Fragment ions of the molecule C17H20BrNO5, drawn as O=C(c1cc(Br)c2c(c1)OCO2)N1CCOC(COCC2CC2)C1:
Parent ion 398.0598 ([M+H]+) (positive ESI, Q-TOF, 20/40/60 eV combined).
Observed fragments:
DOMINANT [over 30%]: 226.9340 / 344.0132
INTERMEDIATE [5 to 30%]: 142.9491 / 198.9387 / 398.0600
MINOR [up to 5%]: 326.0023
Collision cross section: 183.1
